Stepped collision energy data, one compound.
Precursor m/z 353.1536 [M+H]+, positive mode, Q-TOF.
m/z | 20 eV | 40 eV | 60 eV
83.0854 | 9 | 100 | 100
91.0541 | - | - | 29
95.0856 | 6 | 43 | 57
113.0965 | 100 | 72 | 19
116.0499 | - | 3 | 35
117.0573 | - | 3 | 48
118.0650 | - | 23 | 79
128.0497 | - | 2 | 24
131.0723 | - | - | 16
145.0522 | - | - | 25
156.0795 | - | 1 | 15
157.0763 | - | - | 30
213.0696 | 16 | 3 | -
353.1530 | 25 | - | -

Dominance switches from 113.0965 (C7H13O+) to 83.0854 (C6H11+) across the collision energy range.
1. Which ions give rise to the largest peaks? 156.0795 C11H10N+, 145.0522 C9H7NO+, 128.0497 C9H6N+, 118.0650 C8H8N+, 117.0573 C8H7N+, 116.0499 C8H6N+, 113.0965 C7H13O+, 95.0856 C7H11+
2. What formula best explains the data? C17H24N2O4S
3. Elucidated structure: CNS(=O)(=O)c1ccc2c(c1)N(C(=O)C1OCCC1C(C)C)CC2
4. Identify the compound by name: N-methyl-1-[(2R,3R)-3-(propan-2-yl)oxolane-2-carbonyl]-2,3-dihydro-1H-indole-6-sulfonamide
